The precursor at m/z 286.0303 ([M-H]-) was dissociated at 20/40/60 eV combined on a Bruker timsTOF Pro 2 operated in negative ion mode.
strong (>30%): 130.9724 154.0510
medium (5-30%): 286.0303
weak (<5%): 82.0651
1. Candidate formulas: C12H14ClNO3S (-2.5 ppm), C10H7F2N3O5 (+7.7 ppm), C6H12ClFN5O3P (+8.9 ppm); 49 CHNOPSFCl formulas within 10 ppm
2. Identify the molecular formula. C12H14ClNO3S
3. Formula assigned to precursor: C12H13ClNO3S-
4. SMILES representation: c1(C)csc(C(=O)N(C2CC2)C(C)C(=O)O)c1Cl
